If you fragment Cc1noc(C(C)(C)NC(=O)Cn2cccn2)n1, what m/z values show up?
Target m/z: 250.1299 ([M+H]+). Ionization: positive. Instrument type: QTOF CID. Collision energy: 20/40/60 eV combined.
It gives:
81.046, 0.652
108.056, 0.027
109.040, 0.073
125.072, 0.157
126.067, 0.197
166.098, 1.000
250.130, 0.231
